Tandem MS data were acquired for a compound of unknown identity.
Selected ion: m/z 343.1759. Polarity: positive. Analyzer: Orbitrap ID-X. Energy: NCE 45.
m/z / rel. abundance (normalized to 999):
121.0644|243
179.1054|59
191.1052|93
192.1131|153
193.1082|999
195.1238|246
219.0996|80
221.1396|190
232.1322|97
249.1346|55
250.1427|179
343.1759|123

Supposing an [M+H]+ ion, M works out to 343.1759 - 1.0073 = 342.1686 Da.
Against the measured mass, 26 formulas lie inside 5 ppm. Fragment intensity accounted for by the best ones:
C12H23N8O2P +1.4 ppm, 100%
C18H22N4O3 -1.7 ppm, 100%
C11H19FN10O2 +2.9 ppm, 100%
Rather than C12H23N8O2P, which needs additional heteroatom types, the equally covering C18H22N4O3 is selected (-1.7 ppm, RDBE 10).
Reading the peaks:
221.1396 C11H17N4O+, loss of C7H6O2
219.0996 C11H13N3O2+, loss of C7H10NO
195.1238 C9H15N4O+, loss of C9H8O2
193.1082 C9H13N4O+, loss of C9H10O2
191.1052 C10H13N3O+, loss of C8H10NO2
179.1054 C9H13N3O+, loss of C9H10NO2
121.0644 C8H9O+, loss of C10H14N4O2
Parts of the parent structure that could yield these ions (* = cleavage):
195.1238 *NCc1nccc(N2CCOCC2)n1
193.1082 *NCc1nccc(N2CCOCC2)n1
179.1054 *Cc1nccc(N2CCOCC2)n1
121.0644 *C(C)Oc1ccccc1
Hence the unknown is CC(Oc1ccccc1)C(=O)NCc1nccc(N2CCOCC2)n1, corresponding to C18H22N4O3.
